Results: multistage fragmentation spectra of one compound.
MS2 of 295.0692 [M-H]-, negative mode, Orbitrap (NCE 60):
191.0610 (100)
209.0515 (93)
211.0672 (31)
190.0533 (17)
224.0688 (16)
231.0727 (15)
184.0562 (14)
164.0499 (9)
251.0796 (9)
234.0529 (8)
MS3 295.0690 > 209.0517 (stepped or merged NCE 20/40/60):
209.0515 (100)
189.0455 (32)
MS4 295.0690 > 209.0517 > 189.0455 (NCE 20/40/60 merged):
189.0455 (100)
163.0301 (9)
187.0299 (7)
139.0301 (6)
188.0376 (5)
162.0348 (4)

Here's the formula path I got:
C14H10F3N2O2- -(CH4F2O2)-> C13H6FN2- -(FH)-> C13H5N2-
Formula	C14H11F3N2O2
Smiles	Cc1c(Nc2ncccc2C(=O)O)cccc1C(F)(F)F
Name	Flunixin
